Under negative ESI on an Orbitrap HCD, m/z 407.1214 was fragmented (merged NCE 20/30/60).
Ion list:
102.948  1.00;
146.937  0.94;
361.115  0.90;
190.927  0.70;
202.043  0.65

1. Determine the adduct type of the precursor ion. [M+HCOO]-
2. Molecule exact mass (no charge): 362.1235
3. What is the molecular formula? C17H22N4OS2
4. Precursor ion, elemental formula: C18H23N4O3S2-
5. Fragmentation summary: 361.115 C17H21N4OS2-
6. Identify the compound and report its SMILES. Nc1nc(SCC(=O)N2CCCCC2)nc2sc3c(c12)CCCC3
7. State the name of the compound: 2-[(4-amino-5,6,7,8-tetrahydro-[1]benzothiolo[2,3-d]pyrimidin-2-yl)sulfanyl]-1-piperidin-1-ylethanone
